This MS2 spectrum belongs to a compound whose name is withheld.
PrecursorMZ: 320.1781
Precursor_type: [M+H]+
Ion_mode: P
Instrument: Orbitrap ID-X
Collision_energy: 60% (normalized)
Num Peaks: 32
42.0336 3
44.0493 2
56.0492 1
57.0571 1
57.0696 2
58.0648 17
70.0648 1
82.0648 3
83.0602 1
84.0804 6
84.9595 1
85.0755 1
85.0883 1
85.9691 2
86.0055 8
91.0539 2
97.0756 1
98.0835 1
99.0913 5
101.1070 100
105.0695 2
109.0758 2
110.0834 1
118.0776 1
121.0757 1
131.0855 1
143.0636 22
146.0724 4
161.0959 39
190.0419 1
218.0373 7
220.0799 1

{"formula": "C17H25N3OS", "smiles": "CN1CCN(C(=S)NC(=O)c2ccc(C(C)(C)C)cc2)CC1"}
